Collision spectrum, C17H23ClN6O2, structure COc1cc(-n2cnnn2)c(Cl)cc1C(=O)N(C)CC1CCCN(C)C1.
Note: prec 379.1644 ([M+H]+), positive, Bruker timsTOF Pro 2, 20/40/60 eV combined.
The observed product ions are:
209.0122 [100]; 351.1585 [28]; 165.9935 [18]; 143.1549 [8] <C8H19N2+>; 123.9955 [7]; 193.9883 [7]; 112.1129 [5] <C7H14N+>; 137.9996 [3]; 166.9773 [3]; 151.0063 [3]; 110.9875 [3]
